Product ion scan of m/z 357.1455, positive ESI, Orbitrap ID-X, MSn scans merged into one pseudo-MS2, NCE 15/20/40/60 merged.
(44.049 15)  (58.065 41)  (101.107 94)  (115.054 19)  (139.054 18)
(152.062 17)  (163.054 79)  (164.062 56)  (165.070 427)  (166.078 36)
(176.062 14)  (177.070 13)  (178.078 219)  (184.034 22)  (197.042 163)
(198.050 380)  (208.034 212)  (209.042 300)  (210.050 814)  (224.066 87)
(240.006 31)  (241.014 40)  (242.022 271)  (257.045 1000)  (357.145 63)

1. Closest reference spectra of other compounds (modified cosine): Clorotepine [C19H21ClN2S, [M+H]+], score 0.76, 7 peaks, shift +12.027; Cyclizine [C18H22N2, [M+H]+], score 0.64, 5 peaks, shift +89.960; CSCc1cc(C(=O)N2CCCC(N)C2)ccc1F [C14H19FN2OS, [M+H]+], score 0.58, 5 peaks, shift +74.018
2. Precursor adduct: [M+H]+
3. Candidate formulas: C20H24N2S2 (+0.4 ppm), C12H20N8O3S (+0.9 ppm), C17H25O6P (-1.8 ppm), C11H21F5N2O5 (+3.3 ppm), C11H25ClN6O3S (-4.3 ppm); 37 CHNOPSFCl formulas within 5 ppm
4. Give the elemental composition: C20H24N2S2
5. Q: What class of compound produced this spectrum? Dibenzothiepins
6. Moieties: tertiary amine, thioether, benzene ring, piperazine
7. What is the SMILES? CSc1ccc2c(c1)C(N1CCN(C)CC1)Cc1ccccc1S2
8. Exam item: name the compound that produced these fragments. methiothepin
